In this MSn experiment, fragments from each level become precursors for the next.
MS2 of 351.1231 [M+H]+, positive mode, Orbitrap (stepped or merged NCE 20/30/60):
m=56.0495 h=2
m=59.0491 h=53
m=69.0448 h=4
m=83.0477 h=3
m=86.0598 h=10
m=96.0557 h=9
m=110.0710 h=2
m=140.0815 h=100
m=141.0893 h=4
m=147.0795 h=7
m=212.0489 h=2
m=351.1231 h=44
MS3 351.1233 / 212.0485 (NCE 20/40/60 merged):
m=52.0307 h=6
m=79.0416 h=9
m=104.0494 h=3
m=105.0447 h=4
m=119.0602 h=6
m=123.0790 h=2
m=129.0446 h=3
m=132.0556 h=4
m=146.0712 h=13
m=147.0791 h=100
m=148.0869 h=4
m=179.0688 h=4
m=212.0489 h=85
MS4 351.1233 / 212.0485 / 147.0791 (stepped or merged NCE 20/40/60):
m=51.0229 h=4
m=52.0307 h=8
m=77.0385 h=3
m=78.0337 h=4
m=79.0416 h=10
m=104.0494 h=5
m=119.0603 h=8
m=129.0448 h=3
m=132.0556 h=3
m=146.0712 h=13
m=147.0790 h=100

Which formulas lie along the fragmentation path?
C14H19N6O3S+, minus C6H9N3O gives C8H10N3O2S+, minus HO2S gives C8H9N3+
- Best-fit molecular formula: C14H18N6O3S
- Compound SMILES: COCCn1cc(NS(=O)(=O)c2cnc3c(c2)c(C)nn3C)cn1
